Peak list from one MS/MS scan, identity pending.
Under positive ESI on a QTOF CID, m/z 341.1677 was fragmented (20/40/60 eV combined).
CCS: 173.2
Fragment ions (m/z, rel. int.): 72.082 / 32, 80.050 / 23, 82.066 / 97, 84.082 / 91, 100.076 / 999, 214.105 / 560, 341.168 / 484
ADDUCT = [M+H]+
NEUTRAL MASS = 340.1598
PRECURSOR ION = C17H23F2N2O3+
FRAGMENTS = 214.105 C11H14F2NO+, 100.076 C5H10NO+, 84.082 C5H10N+, 82.066 C5H8N+, 72.082 C4H10N+
DIAGNOSTIC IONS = 84.082 = tetrahydropyridinium (piperidine type)
FORMULA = C17H22F2N2O3
RDBE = 7
GROUPS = amide, secondary amine, benzene ring, piperidine, morpholine, aryl fluoride
SMILES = N1(C(=O)C2NCCOC2C)CCC(Oc2ccc(F)cc2F)CC1
NAME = (2R,3S)-3-[4-(2,4-difluorophenoxy)piperidine-1-carbonyl]-2-methylmorpholine
